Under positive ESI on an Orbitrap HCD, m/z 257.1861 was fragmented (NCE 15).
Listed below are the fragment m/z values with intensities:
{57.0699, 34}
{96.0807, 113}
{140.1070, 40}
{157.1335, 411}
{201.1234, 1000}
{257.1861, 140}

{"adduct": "[M+H]+", "formula": "C13H24N2O3", "fragments": "201.1234 C9H17N2O3+, 157.1335 C8H17N2O+, 140.1070 C8H14NO+, 96.0807 C6H10N+, 57.0699 C4H9+", "neutral_losses": "C4H8 (butene) to 201.1234, C5H8O2 (a Boc group, as isobutene + CO2) to 157.1335", "groups": "secondary amine; carbamate; piperidine; morpholine", "smiles": "CC(C)(C)OC(=O)N1CCC2(CC1)CNCCO2"}
